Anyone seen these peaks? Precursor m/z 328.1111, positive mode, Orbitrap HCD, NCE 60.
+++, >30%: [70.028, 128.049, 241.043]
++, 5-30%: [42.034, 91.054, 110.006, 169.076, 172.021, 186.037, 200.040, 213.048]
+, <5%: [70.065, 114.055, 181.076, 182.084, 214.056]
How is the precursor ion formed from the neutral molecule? [M+H]+. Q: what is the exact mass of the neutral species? 327.1041. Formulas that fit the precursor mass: C17H17N3O2S (-1.0 ppm), C8H19FN7O2PS (-1.3 ppm), C13H20ClF2NO4 (-3.3 ppm), C8H17F4N3O6 (-4.7 ppm); 30 CHNOPSFCl formulas within 5 ppm. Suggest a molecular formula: C17H17N3O2S. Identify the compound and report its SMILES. C1COCCN1C(=O)c1cc2c(C)nn(-c3ccccc3)c2s1.
